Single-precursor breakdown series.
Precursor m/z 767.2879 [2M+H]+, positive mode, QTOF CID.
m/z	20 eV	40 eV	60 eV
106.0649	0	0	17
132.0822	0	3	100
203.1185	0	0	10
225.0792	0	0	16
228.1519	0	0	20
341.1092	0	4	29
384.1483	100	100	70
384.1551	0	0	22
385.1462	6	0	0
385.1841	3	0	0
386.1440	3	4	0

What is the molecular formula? C21H22ClN3O2
Canonical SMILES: O=C1Nc2ccccc2CCC1N1CCN(C(=O)c2cccc(Cl)c2)CC1
